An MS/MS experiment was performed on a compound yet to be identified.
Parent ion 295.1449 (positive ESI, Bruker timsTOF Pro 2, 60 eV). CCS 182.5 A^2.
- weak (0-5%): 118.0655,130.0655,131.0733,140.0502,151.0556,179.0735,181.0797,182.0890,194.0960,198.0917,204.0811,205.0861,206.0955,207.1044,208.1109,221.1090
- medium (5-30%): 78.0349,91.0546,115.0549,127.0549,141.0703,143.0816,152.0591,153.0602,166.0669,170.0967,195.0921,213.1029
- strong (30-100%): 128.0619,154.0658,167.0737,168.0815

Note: [M+H]+ assumed; M = 295.1449 - 1.0073 = 294.1376 Da.
Only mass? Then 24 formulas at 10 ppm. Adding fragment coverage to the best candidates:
C9H20FN6O2P +2.3 ppm, 95%
C18H18N2O2 +2.7 ppm, 94%
C8H16F2N8O2 +4.1 ppm, 90%
C11H15FN8O +7.9 ppm, 96%
Coverage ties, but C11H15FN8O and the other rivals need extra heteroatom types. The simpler C18H18N2O2 is right (+2.7 ppm; RDBE 11).
Peak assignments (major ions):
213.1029 C13H13N2O+, loss of C5H6O
195.0921 C13H11N2+, loss of C5H8O2
170.0967 C12H12N+, loss of C6H7NO2
168.0815 C12H10N+, loss of C6H9NO2
167.0737 C12H9N+, loss of C6H10NO2
166.0669 C12H8N+, loss of C6H11NO2
154.0658 C11H8N+, loss of C7H11NO2
91.0546 C7H7+, loss of C11H12N2O2
78.0349 C5H4N+, loss of C13H15NO2
Pieces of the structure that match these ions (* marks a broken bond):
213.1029 *NC(=O)c1cncc(-c2cccc(C)c2)c1
170.0967 *c1cncc(-c2cccc(C)c2)c1
168.0815 *c1cncc(-c2cccc(C)c2)c1
167.0737 *c1cncc(-c2cccc(C)c2)c1
Verdict: Cc1cccc(-c2cncc(C(=O)NC3C4COCC43)c2)c1 (formula C18H18N2O2).
